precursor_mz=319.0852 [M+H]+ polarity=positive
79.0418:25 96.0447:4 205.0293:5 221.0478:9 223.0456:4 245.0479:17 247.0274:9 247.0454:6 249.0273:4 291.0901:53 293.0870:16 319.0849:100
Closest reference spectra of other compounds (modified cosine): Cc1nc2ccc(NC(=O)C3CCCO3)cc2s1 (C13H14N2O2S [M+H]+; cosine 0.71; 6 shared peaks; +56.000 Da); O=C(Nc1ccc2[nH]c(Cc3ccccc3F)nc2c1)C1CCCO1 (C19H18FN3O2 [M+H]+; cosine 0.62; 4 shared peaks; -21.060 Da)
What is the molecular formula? C16H15ClN2O3
Fragmentation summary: 291.0901 C15H16ClN2O2+, 247.0274 C12H8ClN2O2+, 245.0479 C13H10ClN2O+, 221.0478 C11H10ClN2O+, 79.0418 C5H5N+
Identify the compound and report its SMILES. c1c(NC(=O)C2CCCO2)ccc(Oc2ccncc2)c1Cl
Which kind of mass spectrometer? Bruker timsTOF Pro 2
Energy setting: 20/40/60 eV combined
Collision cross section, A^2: 183.1
